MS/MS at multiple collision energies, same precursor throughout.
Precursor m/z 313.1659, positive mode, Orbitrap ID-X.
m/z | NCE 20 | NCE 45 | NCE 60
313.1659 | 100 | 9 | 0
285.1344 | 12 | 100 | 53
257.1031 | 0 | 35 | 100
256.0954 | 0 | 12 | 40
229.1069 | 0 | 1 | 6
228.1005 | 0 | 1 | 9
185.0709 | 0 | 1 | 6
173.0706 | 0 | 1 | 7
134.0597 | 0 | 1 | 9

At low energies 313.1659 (C17H21N4O2+) dominates the spectrum; 257.1031 (C13H13N4O2+) does so at high energies.
ADDUCT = [M+H]+
FORMULA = C17H20N4O2
SMILES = CCOc1ccc(-n2nc3c(OCC)nnc(C)c3c2C)cc1
